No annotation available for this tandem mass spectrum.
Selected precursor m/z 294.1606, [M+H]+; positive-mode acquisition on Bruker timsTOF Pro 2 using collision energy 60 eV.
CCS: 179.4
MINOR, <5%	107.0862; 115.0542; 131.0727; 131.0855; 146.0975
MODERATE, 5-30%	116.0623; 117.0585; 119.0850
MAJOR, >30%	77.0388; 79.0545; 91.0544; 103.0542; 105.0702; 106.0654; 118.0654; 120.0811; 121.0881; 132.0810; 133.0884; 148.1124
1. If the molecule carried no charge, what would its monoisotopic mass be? 293.1528
2. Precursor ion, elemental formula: C18H20N3O+
3. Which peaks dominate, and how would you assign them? 148.1124 C10H14N+; 132.0810 C9H10N+; 106.0654 C7H8N+
4. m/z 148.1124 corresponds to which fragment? C10H14N+
5. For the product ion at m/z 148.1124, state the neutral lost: C8H6N2O
6. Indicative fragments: 77.0388 = phenyl
7. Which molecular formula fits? C18H19N3O
8. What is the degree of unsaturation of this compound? 11
9. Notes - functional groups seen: amide, aniline nitrogen, nitrile, benzene ring
10. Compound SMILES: Cc1cccc(NC(C)C(=O)Nc2cccc(C#N)c2)c1C
